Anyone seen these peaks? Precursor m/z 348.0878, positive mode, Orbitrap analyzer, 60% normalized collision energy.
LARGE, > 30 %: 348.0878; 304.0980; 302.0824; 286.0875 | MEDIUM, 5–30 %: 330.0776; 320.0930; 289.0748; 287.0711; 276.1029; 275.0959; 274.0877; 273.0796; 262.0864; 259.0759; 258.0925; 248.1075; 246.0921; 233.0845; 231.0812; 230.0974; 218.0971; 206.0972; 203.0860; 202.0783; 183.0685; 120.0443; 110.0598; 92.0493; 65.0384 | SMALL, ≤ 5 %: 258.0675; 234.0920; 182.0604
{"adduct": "[M+H]+", "formula": "C20H13NO5", "fragments": "304.0980 C19H14NO3+; 302.0824 C19H12NO3+; 286.0875 C19H12NO2+; 120.0443 C7H6NO+; 92.0493 C6H6N+", "class": "1-benzopyrans", "groups": "lactone; phenol; aniline nitrogen; benzene ring", "smiles": "Nc1ccc2c(c1)C(=O)OC21c2ccc(O)cc2Oc2cc(O)ccc21", "name": "5-Aminofluorescein"}
